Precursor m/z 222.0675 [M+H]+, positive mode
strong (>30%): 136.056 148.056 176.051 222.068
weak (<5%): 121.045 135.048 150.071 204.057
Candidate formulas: C10H8FN3O2 (+0.8 ppm), C11H12NO2P (-1.5 ppm), C5H11F4N3S (-3.4 ppm), C5H9ClFN7 (+4.6 ppm); 7 CHNOPSFCl formulas within 5 ppm
Neutral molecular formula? C10H8FN3O2
Output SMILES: c1cc(-n2nnc(C(=O)O)c2C)ccc1F
Instrument: Orbitrap ID-X
Collision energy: 20% (normalized)
